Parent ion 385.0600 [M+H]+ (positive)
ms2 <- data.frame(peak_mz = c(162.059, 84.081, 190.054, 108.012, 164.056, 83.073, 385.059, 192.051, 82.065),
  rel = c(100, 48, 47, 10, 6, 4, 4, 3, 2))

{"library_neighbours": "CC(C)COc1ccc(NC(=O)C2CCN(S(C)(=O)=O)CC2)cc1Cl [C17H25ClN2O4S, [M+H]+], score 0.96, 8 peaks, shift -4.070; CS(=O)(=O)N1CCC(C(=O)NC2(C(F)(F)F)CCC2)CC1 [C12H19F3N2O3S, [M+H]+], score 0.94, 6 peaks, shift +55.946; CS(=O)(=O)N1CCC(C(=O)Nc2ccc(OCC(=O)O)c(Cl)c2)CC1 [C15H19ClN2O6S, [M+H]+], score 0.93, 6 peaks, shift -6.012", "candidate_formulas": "C14H16ClF3N2O3S (+1.3 ppm), C18H19ClFO2PS (+2.9 ppm), C13H21Cl2F3O3S (-3.5 ppm); 213 CHNOPSFCl formulas within 10 ppm", "formula": "C14H16ClF3N2O3S", "precursor_ion": "C14H17ClF3N2O3S+", "fragments": "190.054 C7H12NO3S+, 162.059 C6H12NO2S+, 84.081 C5H10N+", "diagnostic_ions": "84.081 = tetrahydropyridinium (piperidine type)", "rdbe": "6", "smiles": "CS(=O)(=O)N1CCCC(C(=O)Nc2ccc(Cl)c(C(F)(F)F)c2)C1", "instrument": "Bruker timsTOF Pro 2", "collision_energy": "stepped 20/40/60 eV", "ccs": "181.8"}
